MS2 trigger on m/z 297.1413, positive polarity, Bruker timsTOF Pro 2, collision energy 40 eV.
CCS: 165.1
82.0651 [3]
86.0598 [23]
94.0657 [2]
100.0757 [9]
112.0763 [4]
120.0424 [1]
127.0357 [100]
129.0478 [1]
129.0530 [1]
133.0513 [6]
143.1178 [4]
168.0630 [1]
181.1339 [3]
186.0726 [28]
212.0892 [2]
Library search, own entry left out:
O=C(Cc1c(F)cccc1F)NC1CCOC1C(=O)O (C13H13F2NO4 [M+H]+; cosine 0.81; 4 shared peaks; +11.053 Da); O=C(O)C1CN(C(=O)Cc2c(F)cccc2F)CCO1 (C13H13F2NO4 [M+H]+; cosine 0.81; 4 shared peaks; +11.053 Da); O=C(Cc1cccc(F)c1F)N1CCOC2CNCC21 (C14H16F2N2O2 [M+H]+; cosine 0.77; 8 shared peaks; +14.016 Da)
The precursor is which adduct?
[M+H]+
Chemical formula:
C15H18F2N2O2
Precursor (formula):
C15H19F2N2O2+
What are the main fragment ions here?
186.0726 C9H10F2NO+, 143.1178 C7H15N2O+, 127.0357 C7H5F2+, 112.0763 C6H10NO+, 100.0757 C5H10NO+, 86.0598 C4H8NO+
Which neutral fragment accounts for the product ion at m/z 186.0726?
C6H9NO
Compound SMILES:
CN(CCC(=O)NC1CC1)C(=O)Cc1cccc(F)c1F
